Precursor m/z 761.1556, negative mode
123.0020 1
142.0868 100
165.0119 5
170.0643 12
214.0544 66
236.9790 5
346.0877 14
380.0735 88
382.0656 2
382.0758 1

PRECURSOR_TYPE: [2M-H]-. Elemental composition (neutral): C16H19N3O4S2. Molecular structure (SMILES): C(=O)(O)C1CCC(C)N(C(=O)CSCc2cc(=O)n3ccsc3n2)C1. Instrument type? Bruker timsTOF Pro 2. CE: 40 eV. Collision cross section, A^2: 249.6.
